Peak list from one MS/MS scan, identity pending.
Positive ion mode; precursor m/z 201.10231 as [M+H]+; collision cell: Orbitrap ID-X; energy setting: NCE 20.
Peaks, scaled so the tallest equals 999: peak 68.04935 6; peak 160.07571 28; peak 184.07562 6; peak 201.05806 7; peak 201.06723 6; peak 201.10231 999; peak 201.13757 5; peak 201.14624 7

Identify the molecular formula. C12H12N2O. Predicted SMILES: CC1=NCCc2c1[nH]c1cc(O)ccc21. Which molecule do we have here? harmalol. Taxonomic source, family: Nitrariaceae.
